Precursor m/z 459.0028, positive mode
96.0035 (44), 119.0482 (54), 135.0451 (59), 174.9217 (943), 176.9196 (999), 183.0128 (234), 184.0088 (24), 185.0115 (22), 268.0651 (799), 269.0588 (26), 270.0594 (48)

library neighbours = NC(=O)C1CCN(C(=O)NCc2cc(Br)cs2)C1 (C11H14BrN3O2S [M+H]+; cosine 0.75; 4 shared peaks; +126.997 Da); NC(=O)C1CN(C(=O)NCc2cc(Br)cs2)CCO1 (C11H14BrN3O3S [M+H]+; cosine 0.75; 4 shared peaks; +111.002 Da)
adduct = [M+H]+
formula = C17H19BrN2O4S2
fragments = 268.0651 C12H14NO4S+; 174.9217 C5H4BrS+; 119.0482 C8H7O+
groups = amide, sulfonamide, benzene ring, morpholine, thiophene, aryl bromide
smiles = Cc1ccc(C(=O)NCc2ccc(Br)s2)cc1S(=O)(=O)N1CCOCC1
instrument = Bruker timsTOF Pro 2
collision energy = 40 eV
ccs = 202.1
